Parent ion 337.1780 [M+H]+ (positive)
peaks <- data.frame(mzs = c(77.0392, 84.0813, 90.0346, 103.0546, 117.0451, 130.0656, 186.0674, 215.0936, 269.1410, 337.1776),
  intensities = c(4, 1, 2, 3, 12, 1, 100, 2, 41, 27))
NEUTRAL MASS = 336.1699
CANDIDATE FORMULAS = C20H23F3O (+1.9 ppm), C18H20N6O (+2.6 ppm), C14H25F5O3 (-4.9 ppm), C23H22F2 (+5.3 ppm), C20H29ClS (+8.5 ppm); 39 CHNOPSFCl formulas within 10 ppm
FORMULA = C18H20N6O
SMILES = Cc1nn(-c2ccccc2)nc1C(=O)N1CCCC(n2cccn2)C1
INSTRUMENT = Bruker timsTOF Pro 2
COLLISION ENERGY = stepped 20/40/60 eV
CCS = 181.1
